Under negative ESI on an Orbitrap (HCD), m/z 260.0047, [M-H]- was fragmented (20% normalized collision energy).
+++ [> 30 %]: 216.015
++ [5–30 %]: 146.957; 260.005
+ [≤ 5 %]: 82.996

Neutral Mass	261.0129
Formula	C9H11NO4S2
Neutral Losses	CO2 (carbon dioxide) to 216.015
Smiles	O=C(O)c1cc(S(=O)(=O)N2CCCC2)cs1
